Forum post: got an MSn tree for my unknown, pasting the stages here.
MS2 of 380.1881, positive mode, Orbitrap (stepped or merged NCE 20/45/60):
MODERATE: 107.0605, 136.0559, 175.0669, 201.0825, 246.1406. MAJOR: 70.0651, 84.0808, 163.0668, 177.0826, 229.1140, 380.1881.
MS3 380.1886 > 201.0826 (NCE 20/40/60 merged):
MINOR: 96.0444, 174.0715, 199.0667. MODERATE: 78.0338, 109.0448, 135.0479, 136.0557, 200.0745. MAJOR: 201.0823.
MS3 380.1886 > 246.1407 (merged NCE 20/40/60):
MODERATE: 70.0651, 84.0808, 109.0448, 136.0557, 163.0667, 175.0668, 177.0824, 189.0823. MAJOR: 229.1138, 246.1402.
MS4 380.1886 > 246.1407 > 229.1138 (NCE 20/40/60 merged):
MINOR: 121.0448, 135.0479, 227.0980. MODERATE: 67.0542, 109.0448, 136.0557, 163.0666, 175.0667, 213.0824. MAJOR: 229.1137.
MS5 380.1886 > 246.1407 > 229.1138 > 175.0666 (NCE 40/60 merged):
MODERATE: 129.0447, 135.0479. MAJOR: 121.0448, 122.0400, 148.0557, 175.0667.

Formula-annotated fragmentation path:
C21H23FN5O+ -(C9H13N3O)-> C12H10FN2+
C21H23FN5O+ -(C7H6N2O)-> C14H17FN3+ -(H3N)-> C14H14FN2+ -(C4H6)-> C10H8FN2+
ADDUCT: [M+H]+
FORMULA: C21H22FN5O
NAME: 1-{2-[4-(3-fluorophenyl)-1H-imidazol-2-yl]piperidin-1-yl}-3-(pyrimidin-5-yl)propan-1-one
SMILES: O=C(CCc1cncnc1)N1CCCCC1c1ncc(-c2cccc(F)c2)[nH]1
